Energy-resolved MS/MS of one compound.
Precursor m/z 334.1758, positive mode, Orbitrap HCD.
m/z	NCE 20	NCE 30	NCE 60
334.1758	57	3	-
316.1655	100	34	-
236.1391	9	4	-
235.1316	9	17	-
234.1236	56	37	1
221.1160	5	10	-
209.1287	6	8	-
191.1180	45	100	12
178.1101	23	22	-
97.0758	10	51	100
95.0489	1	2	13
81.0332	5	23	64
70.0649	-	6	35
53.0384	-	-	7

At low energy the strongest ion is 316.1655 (C17H22N3O3+), but at high energy 97.0758 (C5H9N2+) outgrows it.
Question: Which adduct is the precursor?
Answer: [M+H]+
Question: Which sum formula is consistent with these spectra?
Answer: C17H23N3O4
Question: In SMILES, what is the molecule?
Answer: c1ccoc1C(O)CN1CCN(CC(=O)NCc2ccco2)CC1
